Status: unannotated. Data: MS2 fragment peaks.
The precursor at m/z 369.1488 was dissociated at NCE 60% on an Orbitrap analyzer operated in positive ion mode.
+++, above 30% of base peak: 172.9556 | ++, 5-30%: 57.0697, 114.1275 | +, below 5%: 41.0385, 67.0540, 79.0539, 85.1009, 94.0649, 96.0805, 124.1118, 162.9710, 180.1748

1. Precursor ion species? [M+H]+
2. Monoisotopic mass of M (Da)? 368.1422
3. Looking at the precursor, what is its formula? C19H27Cl2N2O+
4. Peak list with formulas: 172.9556 C7H3Cl2O+, 114.1275 C7H16N+, 57.0697 C4H9+
5. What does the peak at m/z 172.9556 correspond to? C7H3Cl2O+
6. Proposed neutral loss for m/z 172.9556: C12H24N2
7. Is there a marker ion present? 57.0697 = butyl cation
8. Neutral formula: C19H26Cl2N2O
9. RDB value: 7
10. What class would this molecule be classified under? Benzenoids > Benzene and substituted derivatives > Benzoic acids and derivatives
11. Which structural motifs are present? amide, tertiary amine, benzene ring, piperidine, pyrrolidine, aryl chloride
12. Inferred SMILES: CC(C)(C)CCN1CC2C(CNC(=O)c3cc(Cl)cc(Cl)c3)C2C1
